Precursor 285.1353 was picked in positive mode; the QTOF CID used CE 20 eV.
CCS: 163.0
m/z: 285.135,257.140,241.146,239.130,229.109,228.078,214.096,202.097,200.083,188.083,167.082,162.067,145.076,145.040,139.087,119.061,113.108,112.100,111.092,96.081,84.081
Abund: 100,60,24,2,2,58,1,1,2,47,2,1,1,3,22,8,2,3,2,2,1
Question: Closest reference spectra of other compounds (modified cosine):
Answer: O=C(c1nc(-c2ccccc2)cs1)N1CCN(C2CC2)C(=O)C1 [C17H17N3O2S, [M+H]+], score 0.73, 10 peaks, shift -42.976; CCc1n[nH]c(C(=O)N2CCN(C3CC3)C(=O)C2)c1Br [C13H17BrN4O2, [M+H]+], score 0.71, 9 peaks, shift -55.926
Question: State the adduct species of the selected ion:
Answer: [M+H]+
Question: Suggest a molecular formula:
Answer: C15H16N4O2
Question: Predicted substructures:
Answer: amide, lactam, benzene ring, piperazine, imidazole
Question: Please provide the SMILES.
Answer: O=C(c1nc2ccccc2[nH]1)N1CCN(C2CC2)C(=O)C1
